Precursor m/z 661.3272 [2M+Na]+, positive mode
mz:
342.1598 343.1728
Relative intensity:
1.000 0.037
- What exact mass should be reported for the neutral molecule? 319.1696
- What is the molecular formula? C17H22FN3O2
- Instrument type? Bruker timsTOF Pro 2
- Collision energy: 20/40/60 eV combined
- CCS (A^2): 240.6
